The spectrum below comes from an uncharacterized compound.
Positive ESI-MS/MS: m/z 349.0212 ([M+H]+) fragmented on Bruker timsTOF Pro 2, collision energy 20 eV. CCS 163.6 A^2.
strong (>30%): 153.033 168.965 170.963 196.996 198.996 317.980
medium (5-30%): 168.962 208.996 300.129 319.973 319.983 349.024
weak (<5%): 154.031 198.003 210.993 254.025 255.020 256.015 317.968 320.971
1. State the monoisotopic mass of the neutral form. 348.0143
2. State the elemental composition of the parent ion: C12H18BrN2O3S+
3. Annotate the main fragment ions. 196.996 C9H10Br+, 168.965 C7H6Br+, 153.033 C3H9N2O3S+
4. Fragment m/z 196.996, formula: C9H10Br+
5. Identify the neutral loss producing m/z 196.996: C3H8N2O3S
6. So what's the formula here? C12H17BrN2O3S
7. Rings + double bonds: 5
8. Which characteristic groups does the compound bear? amide, sulfonamide, benzene ring, aryl bromide
9. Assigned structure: CNS(=O)(=O)CC(=O)NC(C)Cc1ccccc1Br
10. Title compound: N-[1-(2-bromophenyl)propan-2-yl]-2-(methylsulfamoyl)acetamide
